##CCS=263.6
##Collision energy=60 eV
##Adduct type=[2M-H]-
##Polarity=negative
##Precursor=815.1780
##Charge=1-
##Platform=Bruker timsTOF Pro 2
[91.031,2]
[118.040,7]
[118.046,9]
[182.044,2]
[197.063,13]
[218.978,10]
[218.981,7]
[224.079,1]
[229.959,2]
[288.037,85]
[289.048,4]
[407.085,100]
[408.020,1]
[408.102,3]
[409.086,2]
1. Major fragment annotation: 407.085 C17H19N4O4S2-; 118.040 C6H4N3-
2. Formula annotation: C17H20N4O4S2
3. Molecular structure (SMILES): CCCC(NS(=O)(=O)c1cccc(S(C)(=O)=O)c1)c1nnc2ccccn12
